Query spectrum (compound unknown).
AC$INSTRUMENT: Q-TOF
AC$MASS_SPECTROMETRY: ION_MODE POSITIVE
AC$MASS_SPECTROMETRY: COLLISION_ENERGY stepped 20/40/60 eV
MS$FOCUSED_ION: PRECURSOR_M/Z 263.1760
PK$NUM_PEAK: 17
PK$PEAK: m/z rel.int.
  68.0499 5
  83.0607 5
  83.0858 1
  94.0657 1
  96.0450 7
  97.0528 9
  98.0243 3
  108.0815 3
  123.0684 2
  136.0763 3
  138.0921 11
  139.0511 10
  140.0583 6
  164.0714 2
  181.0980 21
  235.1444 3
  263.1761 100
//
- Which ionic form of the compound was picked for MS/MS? [M+H]+
- Neutral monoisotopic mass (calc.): 262.1681
- PRECURSOR_FORMULA: C15H23N2O2+
- Write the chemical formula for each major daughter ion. 181.0980 C9H13N2O2+, 140.0583 C6H8N2O2+, 139.0511 C6H7N2O2+, 138.0921 C8H12NO+, 97.0528 C5H7NO+, 96.0450 C5H6NO+, 83.0607 C4H7N2+, 68.0499 C4H6N+
- What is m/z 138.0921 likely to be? C8H12NO+
- Going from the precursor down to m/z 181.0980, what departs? C6H10
- What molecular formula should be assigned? C15H22N2O2
- How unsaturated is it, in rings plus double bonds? 6
- Functional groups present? amide
- Which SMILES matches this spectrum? C1CC1Cc1nc(C)c(C(=O)NC(C)C2CCC2)o1
